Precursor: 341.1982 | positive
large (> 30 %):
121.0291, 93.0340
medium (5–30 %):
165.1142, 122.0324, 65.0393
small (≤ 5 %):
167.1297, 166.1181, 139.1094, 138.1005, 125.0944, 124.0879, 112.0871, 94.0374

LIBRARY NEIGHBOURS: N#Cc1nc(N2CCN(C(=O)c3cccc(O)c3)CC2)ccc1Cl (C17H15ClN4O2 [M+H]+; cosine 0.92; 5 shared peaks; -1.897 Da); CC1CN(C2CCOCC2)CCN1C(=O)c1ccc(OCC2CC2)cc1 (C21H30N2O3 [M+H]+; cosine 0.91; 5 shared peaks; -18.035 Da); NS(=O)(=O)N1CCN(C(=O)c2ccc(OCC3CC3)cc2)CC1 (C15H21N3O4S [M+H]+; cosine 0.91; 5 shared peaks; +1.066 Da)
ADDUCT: [M+H]+
NEUTRAL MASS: 340.1899
CANDIDATE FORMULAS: C16H33FO2S2 (+0.9 ppm), C19H24N4O2 (+2.9 ppm), C9H22F2N10O2 (+4.1 ppm), C16H28ClF3N2 (+4.7 ppm); 36 CHNOPSFCl formulas within 10 ppm
FORMULA: C19H24N4O2
FRAGMENTS: 165.1142 C8H13N4+, 124.0879 C6H10N3+, 121.0291 C7H5O2+, 93.0340 C6H5O+, 65.0393 C5H5+
GROUPS: amide, benzene ring
SMILES: CC(C)c1nnc2n1CCN(C(=O)c1ccc(OCC3CC3)cc1)C2
INSTRUMENT: Bruker timsTOF Pro 2
COLLISION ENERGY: 60 eV
CCS: 193.9
